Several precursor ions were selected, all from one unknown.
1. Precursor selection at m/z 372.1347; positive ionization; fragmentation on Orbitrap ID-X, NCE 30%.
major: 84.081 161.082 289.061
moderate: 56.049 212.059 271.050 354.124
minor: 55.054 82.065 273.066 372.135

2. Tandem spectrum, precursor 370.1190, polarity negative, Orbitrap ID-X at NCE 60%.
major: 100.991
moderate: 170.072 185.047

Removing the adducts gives 371.1274 from 372.1347 as [M+H]+, 371.1263 from 370.1190 as [M-H]-.
1. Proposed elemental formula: C17H18ClN7O
2. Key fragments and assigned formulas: from the [M+H]+ precursor, 354.124 C17H17ClN7+, 289.061 C12H10ClN6O+, 271.050 C12H8ClN6+, 161.082 C8H9N4+, 84.081 C5H10N+
3. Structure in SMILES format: O=C(Nc1cn[nH]c1-c1ccccn1)c1nn(C2CCNCC2)cc1Cl
